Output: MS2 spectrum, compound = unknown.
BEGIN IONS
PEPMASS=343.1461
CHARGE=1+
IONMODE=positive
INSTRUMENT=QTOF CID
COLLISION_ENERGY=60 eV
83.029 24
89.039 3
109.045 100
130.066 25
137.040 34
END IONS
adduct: [M+H]+
neutral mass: 342.1380
precursor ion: C19H20FN2O3+
fragments: 137.040 C8H6FO+, 130.066 C9H8N+, 109.045 C7H6F+
diagnostic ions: 109.045 = fluorobenzyl
formula: C19H19FN2O3
rdbe: 11
groups: amide; tertiary amine; benzene ring; aryl fluoride
smiles: NC(=O)C1Cc2ccccc2CN1Cc1cc(F)cc2c1OCOC2
